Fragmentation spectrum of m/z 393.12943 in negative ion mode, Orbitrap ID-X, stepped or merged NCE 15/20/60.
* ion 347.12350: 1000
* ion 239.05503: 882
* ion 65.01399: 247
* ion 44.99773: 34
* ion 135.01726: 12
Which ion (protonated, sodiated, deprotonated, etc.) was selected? [M+HCOO]-. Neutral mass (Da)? 348.1310. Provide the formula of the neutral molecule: C16H15F3N6. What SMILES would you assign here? Cc1c(CNc2cc(C(F)(F)F)nc(-c3cccnc3)n2)cnn1C.
